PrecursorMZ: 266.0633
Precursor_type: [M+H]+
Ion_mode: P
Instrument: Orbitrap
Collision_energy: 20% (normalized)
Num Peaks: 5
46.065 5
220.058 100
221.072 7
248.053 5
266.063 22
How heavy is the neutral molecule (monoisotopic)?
265.0562
Possible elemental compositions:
C8H12F5NOS (+0.2 ppm), C16H11NOS (-0.4 ppm), C10H10F3NO4 (-0.6 ppm), C8H15N3O3S2 (+2.0 ppm), C5H11ClF3N5O2 (+2.6 ppm); 15 CHNOPSFCl formulas within 5 ppm
Empirical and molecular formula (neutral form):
C10H10F3NO4
Fragment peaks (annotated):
248.053 C10H9F3NO3+, 220.058 C9H9F3NO2+
Which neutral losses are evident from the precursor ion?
H2O (water) to 248.053; CH2O2 (formic acid (or H2O + CO)) to 220.058
Q: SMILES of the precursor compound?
CC(O)(Cn1cc(C(F)(F)F)ccc1=O)C(=O)O
